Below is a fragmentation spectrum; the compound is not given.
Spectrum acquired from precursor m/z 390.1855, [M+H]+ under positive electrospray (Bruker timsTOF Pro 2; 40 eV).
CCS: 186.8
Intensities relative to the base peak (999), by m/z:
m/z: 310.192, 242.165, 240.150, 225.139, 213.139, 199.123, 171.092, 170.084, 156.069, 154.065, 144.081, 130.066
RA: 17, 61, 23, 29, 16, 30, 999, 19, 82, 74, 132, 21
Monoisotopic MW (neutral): 389.1773
Calculated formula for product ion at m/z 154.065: C11H8N+
From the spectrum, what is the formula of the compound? C20H27N3O3S
Putative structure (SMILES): CC(CS(C)(=O)=O)C(=O)N1Cc2cnn(-c3ccccc3)c2CC(C)(C)C1
